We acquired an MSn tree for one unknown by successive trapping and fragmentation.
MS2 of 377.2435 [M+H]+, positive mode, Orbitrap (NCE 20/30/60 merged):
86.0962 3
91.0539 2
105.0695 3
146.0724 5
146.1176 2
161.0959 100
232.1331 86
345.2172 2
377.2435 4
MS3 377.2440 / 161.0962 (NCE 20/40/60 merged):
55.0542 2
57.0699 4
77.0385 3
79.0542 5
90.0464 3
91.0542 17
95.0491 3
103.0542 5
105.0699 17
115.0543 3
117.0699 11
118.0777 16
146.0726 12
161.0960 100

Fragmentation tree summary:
C21H33N2O4+, minus C10H20N2O3 gives C11H13O+
FORMULA: C21H32N2O4
SMILES: COC(=O)C(CC(C)C)NC(=O)CCNC(=O)c1ccc(C(C)(C)C)cc1
